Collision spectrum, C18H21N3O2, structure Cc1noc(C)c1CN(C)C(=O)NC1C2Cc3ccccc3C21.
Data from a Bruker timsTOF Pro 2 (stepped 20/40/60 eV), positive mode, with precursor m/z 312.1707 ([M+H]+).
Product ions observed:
>30% | 129.070 [C10H9+], 128.063 [C10H8+]
5-30% | 110.060 [C6H8NO+], 312.171 [C18H22N3O2+], 127.054 [C10H7+], 107.061 [C6H7N2+]
<5% | 196.109 [C9H14N3O2+], 215.119 [C13H15N2O+], 68.050 [C4H6N+]
Ion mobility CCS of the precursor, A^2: 163.4
